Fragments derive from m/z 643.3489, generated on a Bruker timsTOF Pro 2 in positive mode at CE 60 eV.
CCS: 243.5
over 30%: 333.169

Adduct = [2M+Na]+
Formula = C18H22N4O
Precursor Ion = C36H44N8NaO2+
